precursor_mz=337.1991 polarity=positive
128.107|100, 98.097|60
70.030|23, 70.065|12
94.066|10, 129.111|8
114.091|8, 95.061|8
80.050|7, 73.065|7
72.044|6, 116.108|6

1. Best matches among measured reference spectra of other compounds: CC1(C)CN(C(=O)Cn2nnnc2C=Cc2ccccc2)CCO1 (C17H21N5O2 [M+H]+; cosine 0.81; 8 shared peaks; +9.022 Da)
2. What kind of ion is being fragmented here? [M+H]+
3. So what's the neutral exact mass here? 336.1910
4. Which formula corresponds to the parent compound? C15H24N6O3
5. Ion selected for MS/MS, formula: C15H25N6O3+
6. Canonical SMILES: CC1(C)CN(C(=O)Cn2cc(CN3CCNC(=O)C3)nn2)CCO1
7. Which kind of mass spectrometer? Bruker timsTOF Pro 2
8. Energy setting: 60 eV
9. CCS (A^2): 180.8
